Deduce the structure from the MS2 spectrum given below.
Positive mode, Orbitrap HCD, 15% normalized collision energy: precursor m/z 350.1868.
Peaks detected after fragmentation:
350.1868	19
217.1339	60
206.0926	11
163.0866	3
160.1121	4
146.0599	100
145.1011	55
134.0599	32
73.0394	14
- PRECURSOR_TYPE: [M+H]+
- What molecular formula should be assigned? C21H23N3O2
- Annotated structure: O=C1Cc2cc(CNC(=O)NC3CCCCc4ccccc43)ccc2N1
